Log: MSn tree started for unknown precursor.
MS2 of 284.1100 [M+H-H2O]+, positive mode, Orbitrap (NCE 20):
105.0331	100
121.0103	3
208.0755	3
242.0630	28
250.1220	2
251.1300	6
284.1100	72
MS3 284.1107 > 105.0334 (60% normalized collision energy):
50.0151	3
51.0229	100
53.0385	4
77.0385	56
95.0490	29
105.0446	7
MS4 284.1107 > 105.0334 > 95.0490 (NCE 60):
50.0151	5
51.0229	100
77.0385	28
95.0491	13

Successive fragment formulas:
C17H18NOS+ -(C10H13NS)-> C7H5O+
Formula	C17H19NO2S
Name	3-hydroxy-3-(1-isopropyl-2-thioxo-1,2-dihydro-3-pyridinyl)-1-phenyl-1-propanone
Smiles	CC(C)n1cccc(C(O)CC(=O)c2ccccc2)c1=S
